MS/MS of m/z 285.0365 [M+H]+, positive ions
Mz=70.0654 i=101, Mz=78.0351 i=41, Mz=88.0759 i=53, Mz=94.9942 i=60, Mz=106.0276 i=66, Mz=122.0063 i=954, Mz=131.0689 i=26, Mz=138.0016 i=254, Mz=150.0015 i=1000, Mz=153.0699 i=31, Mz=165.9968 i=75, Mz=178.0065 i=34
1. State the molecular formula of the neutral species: C11H12N2O3S2
2. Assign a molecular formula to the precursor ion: C11H13N2O3S2+
3. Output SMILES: CC1(NS(=O)(=O)c2ccc3[nH]c(=O)sc3c2)CC1
4. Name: N-(1-methylcyclopropyl)-2-oxo-2,3-dihydro-1,3-benzothiazole-6-sulfonamide
5. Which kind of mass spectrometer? Bruker timsTOF Pro 2
6. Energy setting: 40 eV
7. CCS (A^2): 224.2
